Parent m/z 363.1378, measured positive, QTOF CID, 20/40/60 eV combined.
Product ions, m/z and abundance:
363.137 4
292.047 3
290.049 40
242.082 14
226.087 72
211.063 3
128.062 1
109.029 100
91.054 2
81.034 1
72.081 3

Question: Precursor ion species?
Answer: [M+H]+
Question: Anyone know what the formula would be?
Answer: C18H22N2O4S
Question: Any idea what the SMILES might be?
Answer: N1(C(=O)c2occc2C)CCc2cc(S(=O)(=O)N(CC)CC)ccc21
